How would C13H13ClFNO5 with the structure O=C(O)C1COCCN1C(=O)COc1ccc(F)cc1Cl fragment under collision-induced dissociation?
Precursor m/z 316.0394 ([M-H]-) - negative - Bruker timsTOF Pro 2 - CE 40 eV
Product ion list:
144.9865 : 1.00
109.0095 : 0.06
184.9812 : 0.04
CCS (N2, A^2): 168.6
